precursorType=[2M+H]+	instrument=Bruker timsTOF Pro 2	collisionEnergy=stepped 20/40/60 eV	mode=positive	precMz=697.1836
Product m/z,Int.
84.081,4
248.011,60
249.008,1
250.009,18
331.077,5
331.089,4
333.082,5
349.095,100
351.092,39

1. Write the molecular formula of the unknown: C17H17ClN2O4
2. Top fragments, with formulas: 349.095 C17H18ClN2O4+; 248.011 C12H7ClNO3+; 84.081 C5H10N+
3. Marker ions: 84.081 = tetrahydropyridinium (piperidine type)
4. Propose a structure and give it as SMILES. O=C(Nc1cccc(C(=O)N2CCCC(O)C2)c1)c1ccc(Cl)o1
